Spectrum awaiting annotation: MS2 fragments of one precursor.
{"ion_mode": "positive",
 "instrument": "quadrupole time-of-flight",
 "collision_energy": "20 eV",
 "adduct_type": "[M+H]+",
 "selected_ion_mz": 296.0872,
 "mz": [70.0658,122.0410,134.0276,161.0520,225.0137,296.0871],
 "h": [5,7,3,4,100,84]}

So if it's [M+H]+, the molecule itself is 296.0872 - 1.0073 = 295.0799 Da.
Formula: C13H14FN3O2S, +2.9 ppm, RDBE 8 (one of 41 candidates at 10 ppm).
Product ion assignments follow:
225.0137 C9H6FN2O2S+, loss of pyrrolidine (C4H9N)
161.0520 C9H6FN2+, loss of C4H9NO2S
70.0658 C4H8N+, loss of C9H7FN2O2S; pyrrolinium (proline/pyrrolidine immonium)
Structural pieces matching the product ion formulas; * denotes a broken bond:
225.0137 *S(=O)(=O)c1cnn(-c2ccccc2F)c1
161.0520 *c1cnn(-c2ccccc2F)c1
70.0658 *N1CCCC1
Our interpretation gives 1-(2-fluorophenyl)-4-(pyrrolidine-1-sulfonyl)-1H-pyrazole (C13H14FN3O2S): O=S(=O)(c1cnn(-c2ccccc2F)c1)N1CCCC1
